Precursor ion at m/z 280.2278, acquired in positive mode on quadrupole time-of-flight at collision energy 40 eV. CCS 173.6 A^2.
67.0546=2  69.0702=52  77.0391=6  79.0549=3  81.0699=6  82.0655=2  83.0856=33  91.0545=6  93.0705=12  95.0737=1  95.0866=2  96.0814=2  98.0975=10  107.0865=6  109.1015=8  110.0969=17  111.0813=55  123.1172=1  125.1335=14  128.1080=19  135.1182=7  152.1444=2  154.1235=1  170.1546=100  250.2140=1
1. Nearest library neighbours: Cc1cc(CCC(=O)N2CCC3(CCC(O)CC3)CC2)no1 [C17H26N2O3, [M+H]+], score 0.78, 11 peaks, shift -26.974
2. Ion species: [M+H-CH3OH]+
3. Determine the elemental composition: C18H33NO3
4. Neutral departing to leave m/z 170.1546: C7H10O
5. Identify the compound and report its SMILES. COC1(C(C)NC(=O)C2CC(C)CC(C)(C)C2)CCOCC1
6. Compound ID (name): N-[1-(4-methoxyoxan-4-yl)ethyl]-3,3,5-trimethylcyclohexane-1-carboxamide
